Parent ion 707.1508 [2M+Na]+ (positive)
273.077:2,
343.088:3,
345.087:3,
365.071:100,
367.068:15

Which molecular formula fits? C15H19ClN2O3S. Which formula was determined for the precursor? C30H38Cl2N4NaO6S2+. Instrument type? Bruker timsTOF Pro 2. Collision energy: 20/40/60 eV combined. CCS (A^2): 250.4.
